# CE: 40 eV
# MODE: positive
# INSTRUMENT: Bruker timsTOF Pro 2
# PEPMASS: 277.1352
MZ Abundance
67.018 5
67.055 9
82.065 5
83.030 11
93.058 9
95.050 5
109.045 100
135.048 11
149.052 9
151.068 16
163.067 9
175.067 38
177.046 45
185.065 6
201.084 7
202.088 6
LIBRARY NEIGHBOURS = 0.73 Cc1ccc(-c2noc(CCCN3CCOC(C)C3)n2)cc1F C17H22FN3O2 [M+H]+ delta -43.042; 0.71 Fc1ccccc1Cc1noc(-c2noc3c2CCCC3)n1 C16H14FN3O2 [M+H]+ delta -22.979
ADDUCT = [M+H]+
FORMULA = C15H17FN2O2
GROUPS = methoxy; benzene ring; aryl fluoride
SMILES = COCC1(Cc2nc(-c3cc(C)cc(F)c3)no2)CC1
